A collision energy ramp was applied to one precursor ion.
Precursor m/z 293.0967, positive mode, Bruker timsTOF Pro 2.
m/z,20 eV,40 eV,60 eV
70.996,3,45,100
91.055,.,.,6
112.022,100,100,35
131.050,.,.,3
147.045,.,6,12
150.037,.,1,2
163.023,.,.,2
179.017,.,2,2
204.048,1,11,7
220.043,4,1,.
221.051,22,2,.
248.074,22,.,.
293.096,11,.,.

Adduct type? [M+H]+
Assigned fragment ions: 248.074 C13H14NO2S+; 221.051 C11H11NO2S+; 204.048 C11H10NOS+; 147.045 C9H7O2+; 112.022 C5H6NS+
Formula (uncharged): C14H16N2O3S
Canonical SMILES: Cc1nc(COc2ccc(OC(C)C(N)=O)cc2)cs1
